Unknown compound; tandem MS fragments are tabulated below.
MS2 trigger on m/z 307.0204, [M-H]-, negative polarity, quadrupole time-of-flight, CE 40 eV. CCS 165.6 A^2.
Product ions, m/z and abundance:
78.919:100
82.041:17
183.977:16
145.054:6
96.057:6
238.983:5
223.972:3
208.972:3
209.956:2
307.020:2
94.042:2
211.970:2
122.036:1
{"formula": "C12H13BrN4O", "smiles": "Cc1cn(CC(=O)Nc2ccc(Br)c(C)c2)nn1", "name": "N-(4-bromo-3-methylphenyl)-2-(4-methyl-1H-1,2,3-triazol-1-yl)acetamide"}
